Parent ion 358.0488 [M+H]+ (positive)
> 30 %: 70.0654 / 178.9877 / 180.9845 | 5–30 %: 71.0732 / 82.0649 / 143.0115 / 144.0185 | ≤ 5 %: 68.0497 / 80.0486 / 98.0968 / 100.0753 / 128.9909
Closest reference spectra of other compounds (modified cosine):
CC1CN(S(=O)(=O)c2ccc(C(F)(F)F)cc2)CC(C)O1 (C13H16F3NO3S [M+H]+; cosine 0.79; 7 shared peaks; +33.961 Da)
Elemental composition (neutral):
C13H15ClF3NO3S
DBE:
5
Structure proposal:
c1(S(=O)(=O)N2CC(C)OC(C)C2)ccc(Cl)c(C(F)(F)F)c1
MS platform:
Bruker timsTOF Pro 2
Energy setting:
60 eV
Collision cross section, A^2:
171.3
